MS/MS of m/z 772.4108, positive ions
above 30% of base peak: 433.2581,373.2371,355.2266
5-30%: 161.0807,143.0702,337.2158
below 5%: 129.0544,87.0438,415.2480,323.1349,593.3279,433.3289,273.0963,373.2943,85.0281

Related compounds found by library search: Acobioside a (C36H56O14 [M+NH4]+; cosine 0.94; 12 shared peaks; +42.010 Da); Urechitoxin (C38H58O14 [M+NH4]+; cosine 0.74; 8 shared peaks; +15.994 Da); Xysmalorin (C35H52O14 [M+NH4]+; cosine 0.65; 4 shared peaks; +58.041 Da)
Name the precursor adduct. [M+NH4]+
What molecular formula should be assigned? C38H58O15
Identify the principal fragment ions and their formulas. 433.2581 C25H37O6+; 373.2371 C23H33O4+; 355.2266 C23H31O3+
Identify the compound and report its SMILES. COC1C(O)C(C)OC(OC2C(CO)OC(OC3CC4CCC5C(CCC6(C)C(C7=CC(=O)OC7)CCC56O)C4(C)C(OC(C)=O)C3)C(O)C2O)C1O
Which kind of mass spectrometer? Orbitrap ID-X
Energy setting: NCE 15%
